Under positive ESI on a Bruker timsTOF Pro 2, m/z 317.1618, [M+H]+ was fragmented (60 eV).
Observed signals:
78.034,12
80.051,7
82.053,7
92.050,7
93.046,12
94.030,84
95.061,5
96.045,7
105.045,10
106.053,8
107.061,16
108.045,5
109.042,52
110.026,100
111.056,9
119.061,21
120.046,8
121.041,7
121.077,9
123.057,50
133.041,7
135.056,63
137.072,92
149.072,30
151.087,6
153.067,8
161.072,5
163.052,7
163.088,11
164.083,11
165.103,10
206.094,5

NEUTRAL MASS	316.1535
PRECURSOR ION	C16H21N4O3+
FRAGMENTS	137.072 C7H9N2O+; 135.056 C7H7N2O+; 94.030 C5H4NO+
FORMULA	C16H20N4O3
RDBE	9
GROUPS	amide; aniline nitrogen; pyridine; piperazine
SMILES	CCOc1cccc(N2CCN(C(=O)c3cc(C)on3)CC2)n1
